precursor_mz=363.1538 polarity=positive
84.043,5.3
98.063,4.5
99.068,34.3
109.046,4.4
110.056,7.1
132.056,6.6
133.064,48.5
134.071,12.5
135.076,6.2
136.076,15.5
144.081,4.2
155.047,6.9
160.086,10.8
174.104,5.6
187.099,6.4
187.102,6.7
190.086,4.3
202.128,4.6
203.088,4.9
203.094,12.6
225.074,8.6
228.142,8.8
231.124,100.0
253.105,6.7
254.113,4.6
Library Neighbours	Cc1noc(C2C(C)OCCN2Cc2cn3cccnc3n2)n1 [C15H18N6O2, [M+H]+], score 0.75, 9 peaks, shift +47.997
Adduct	[M+Na]+
Neutral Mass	340.1648
Candidate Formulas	C17H20N6O2 (-0.6 ppm), C15H29ClO6 (-2.0 ppm), C12H20F4N6O (+3.3 ppm), C11H25ClN6O4 (+5.9 ppm), C12H26ClFN6S (+9.9 ppm); 45 CHNOPSFCl formulas within 10 ppm
Formula	C17H20N6O2
Smiles	CC1OCCN(Cc2cn3cccnc3n2)C1c1nc(C2CC2)no1
Instrument	Bruker timsTOF Pro 2
Collision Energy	40 eV
Ccs	184.5
